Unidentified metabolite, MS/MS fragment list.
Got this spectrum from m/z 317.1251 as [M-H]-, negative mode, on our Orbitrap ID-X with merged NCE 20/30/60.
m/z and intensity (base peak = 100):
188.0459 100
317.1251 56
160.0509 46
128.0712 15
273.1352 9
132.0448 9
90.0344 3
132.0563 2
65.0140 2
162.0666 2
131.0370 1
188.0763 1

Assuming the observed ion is [M-H]-, M is 317.1251 + 1.0073 = 318.1324 Da.
Within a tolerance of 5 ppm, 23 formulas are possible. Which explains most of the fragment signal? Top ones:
C12H22ClF3N2O2 +0.6 ppm, 65%
C11H22F3N2O3P +1.1 ppm, 91%
C15H18N4O4 -1.3 ppm, 99%
Checked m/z 132.0563 again - fits C7H6N3- under C15H18N4O4, nothing fits under C11H22F3N2O3P.
Best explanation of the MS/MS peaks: C15H18N4O4 (-1.3 ppm, RDBE 9).
Assigned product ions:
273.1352 C14H17N4O2-, loss of carbon dioxide (CO2)
188.0459 C9H6N3O2-, loss of C6H11NO2
160.0509 C8H6N3O-, loss of C7H11NO3
132.0448 C8H6NO-, loss of C7H11N3O3
128.0712 C6H10NO2-, loss of C9H7N3O2
90.0344 C6H4N-, loss of C9H13N3O4
All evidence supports C15H18N4O4 with the connectivity Cc1nc2cc[nH]n2c(=O)c1CC(=O)N1CCCC(C(=O)O)C1.
